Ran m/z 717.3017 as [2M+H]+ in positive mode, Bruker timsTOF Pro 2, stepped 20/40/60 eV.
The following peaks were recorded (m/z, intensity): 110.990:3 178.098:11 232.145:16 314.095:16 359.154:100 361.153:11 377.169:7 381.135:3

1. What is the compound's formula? C18H22N4O2S
2. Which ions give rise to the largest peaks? 232.145 C13H18N3O+, 178.098 C9H12N3O+
3. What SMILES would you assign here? CN(C)C(=O)c1ccc(N2CCC(NC(=O)c3cccs3)CC2)nc1
4. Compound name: N,N-dimethyl-6-[4-(thiophene-2-amido)piperidin-1-yl]pyridine-3-carboxamide
